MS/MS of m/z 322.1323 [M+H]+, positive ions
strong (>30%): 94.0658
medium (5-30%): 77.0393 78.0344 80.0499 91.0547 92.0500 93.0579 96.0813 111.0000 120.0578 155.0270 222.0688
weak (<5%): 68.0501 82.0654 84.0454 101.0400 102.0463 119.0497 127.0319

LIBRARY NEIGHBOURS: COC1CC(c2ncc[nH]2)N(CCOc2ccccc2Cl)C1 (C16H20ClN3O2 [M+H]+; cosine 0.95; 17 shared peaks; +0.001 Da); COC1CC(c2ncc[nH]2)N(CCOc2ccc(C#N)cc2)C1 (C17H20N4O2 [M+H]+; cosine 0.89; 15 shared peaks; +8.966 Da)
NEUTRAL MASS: 321.1244
FORMULA: C16H20ClN3O2
FRAGMENTS: 222.0688 C12H13ClNO+, 111.0000 C6H4Cl+, 96.0813 C6H10N+, 94.0658 C6H8N+, 93.0579 C6H7N+, 91.0547 C7H7+, 80.0499 C5H6N+, 78.0344 C5H4N+
GROUPS: methoxy; tertiary amine; benzene ring; pyrrolidine; imidazole; aryl chloride
SMILES: COC1CC(c2ncc[nH]2)N(CCOc2cccc(Cl)c2)C1
NAME: 2-[(4R)-1-[2-(3-chlorophenoxy)ethyl]-4-methoxypyrrolidin-2-yl]-1H-imidazole
INSTRUMENT: Bruker timsTOF Pro 2
COLLISION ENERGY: 60 eV
CCS: 175.7
